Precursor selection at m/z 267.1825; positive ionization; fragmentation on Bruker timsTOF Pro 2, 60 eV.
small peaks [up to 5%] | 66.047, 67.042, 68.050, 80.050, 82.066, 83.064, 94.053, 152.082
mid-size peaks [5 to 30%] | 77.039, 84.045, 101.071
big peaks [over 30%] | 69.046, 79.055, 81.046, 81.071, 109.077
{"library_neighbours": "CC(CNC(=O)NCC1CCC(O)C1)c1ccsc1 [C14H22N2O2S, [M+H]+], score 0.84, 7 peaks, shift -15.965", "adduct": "[M+H]+", "candidate_formulas": "C13H22N4O2 (+3.6 ppm), C8H23ClN8 (+6.8 ppm), C12H26O6 (+8.6 ppm); 7 CHNOPSFCl formulas within 10 ppm", "formula": "C13H22N4O2", "fragments": "81.071 C6H9+, 81.046 C4H5N2+, 79.055 C6H7+", "rdbe": "5", "smiles": "CC(Cn1cccn1)NC(=O)NC1CCC(O)CC1", "name": "1-(4-hydroxycyclohexyl)-3-[1-(1H-pyrazol-1-yl)propan-2-yl]urea"}
